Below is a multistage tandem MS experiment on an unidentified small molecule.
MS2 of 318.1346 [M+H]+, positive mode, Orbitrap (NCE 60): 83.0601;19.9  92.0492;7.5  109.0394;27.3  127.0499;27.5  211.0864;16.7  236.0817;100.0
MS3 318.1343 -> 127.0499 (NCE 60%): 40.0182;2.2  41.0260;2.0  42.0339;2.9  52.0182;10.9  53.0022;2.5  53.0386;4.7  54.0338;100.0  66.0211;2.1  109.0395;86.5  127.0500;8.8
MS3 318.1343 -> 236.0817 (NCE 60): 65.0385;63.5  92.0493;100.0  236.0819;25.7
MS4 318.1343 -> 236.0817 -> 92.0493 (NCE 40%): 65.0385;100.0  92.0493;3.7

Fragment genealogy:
C18H16N5O+ -(C4H6N2)-> C14H10N3O+ -(C8H4N2O)-> C6H6N+
formula	C18H15N5O
smiles	Cn1ccc(C(=O)Nc2ccc(-c3nc4ccccc4[nH]3)cc2)n1
